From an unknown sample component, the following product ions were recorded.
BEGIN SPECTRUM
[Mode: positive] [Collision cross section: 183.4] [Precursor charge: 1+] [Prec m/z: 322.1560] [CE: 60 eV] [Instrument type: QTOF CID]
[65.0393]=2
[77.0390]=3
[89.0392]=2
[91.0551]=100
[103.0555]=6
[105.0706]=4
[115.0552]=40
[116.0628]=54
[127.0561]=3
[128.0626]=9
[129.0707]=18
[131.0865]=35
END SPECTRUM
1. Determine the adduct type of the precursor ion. [M+H]+
2. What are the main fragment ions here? 131.0865 C10H11+; 129.0707 C10H9+; 116.0628 C9H8+; 115.0552 C9H7+; 91.0551 C7H7+
3. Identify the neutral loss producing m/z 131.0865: C9H9N3O2
4. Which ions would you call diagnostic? 91.0551 = benzyl/tropylium; 77.0390 = phenyl
5. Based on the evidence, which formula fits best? C19H19N3O2
6. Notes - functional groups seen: amide; benzene ring; pyridine
7. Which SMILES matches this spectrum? Cc1cc(C(=O)NCc2ccc3c(c2)CCC3)c2c(C)noc2n1
